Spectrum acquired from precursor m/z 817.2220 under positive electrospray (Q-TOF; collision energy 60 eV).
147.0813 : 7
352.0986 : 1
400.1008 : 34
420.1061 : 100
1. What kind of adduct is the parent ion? [2M+Na]+
2. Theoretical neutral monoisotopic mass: 397.1159
3. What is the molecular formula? C19H21F2NO4S
4. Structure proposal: CN(Cc1ccc(OC(F)F)cc1)S(=O)(=O)CCc1ccc2c(c1)CCO2
